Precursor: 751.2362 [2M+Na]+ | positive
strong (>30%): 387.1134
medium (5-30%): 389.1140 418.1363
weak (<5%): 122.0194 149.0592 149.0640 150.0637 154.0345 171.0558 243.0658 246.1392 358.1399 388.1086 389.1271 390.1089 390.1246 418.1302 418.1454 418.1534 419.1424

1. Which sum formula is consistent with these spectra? C21H20N2O2S
2. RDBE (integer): 13
3. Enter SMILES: O=C(Cc1cccc2ccccc12)NCC(=O)N1CCc2sccc2C1
4. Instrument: Bruker timsTOF Pro 2
5. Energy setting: 60 eV
6. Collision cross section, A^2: 268.3
